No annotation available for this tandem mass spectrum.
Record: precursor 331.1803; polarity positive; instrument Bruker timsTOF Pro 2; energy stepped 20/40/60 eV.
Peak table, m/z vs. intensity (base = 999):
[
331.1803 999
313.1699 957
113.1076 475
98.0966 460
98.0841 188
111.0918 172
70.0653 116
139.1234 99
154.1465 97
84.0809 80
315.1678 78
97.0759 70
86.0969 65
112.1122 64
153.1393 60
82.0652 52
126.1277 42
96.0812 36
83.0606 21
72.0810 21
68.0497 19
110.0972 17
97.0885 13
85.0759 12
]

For [M+H]+ the neutral molecule weighs 331.1803 - 1.0073 = 330.1730.
Accurate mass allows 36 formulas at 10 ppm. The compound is C14H26N4O3S (+1.4 ppm, 4 rings plus double bonds).
Peak-by-peak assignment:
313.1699 C14H25N4O2S+, loss of water (H2O)
139.1234 C8H15N2+, loss of C6H12N2O3S
113.1076 C6H13N2+, loss of C8H14N2O3S
111.0918 C6H11N2+, loss of C8H16N2O3S
98.0966 C6H12N+, loss of C8H15N3O3S
98.0841 C5H10N2+, loss of C9H17N2O3S
70.0653 C4H8N+, loss of C10H19N3O3S
It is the C14H26N4O3S compound drawn as Cc1cnn(C)c1S(=O)(=O)N1CCN(CC(C)(C)O)CC1C.
